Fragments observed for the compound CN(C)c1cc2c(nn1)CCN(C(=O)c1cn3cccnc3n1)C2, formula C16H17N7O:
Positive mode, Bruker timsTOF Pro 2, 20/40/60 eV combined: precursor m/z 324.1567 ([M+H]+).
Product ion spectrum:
mz,intensity
120.056,10
134.072,6
146.036,15
163.098,17
177.114,27
178.122,57
205.108,15
324.157,100
